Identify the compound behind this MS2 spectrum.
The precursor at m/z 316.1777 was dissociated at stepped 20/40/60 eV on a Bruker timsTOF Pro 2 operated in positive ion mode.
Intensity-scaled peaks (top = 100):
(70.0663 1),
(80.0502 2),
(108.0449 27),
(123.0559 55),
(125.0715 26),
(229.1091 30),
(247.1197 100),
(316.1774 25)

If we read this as [M+H]+, the neutral should be 316.1777 - 1.0073 = 315.1704 Da.
Note: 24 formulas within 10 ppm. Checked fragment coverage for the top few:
C13H22FN5O3 -0.8 ppm, 100%
C16H21N5O2 +2.9 ppm, 100%
C11H22ClN9 +5.6 ppm, 100%
Fragments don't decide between C16H21N5O2 and C11H22ClN9 here. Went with C16H21N5O2 (+2.9 ppm, RDBE 9).
Taking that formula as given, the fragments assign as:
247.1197 C12H15N4O2+, loss of C4H7N
229.1091 C12H13N4O+, loss of C4H9NO
125.0715 C6H9N2O+, loss of C10H13N3O
123.0559 C6H7N2O+, loss of C10H15N3O
108.0449 C6H6NO+, loss of C10H16N4O
Candidate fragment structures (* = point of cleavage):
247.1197 *Oc1ccnc(CNC(=O)c2[nH]nc(C)c2C)c1
229.1091 *c1ccnc(CNC(=O)c2[nH]nc(C)c2C)c1
125.0715 *C(=O)c1[nH]nc(C)c1C
123.0559 *C(=O)c1[nH]nc(C)c1C
Output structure C1CC(Oc2ccnc(CNC(=O)c3[nH]nc(C)c3C)c2)CN1, formula C16H21N5O2.
